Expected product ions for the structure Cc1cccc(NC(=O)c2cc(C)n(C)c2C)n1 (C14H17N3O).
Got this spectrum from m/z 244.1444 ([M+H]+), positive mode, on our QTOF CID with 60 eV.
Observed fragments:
79.054 (2, C6H7+), 92.050 (5, C6H6N+), 93.057 (12, C6H7N+), 94.065 (3, C6H8N+), 107.073 (7, C7H9N+), 108.081 (13, C7H10N+), 136.076 (100, C8H10NO+)
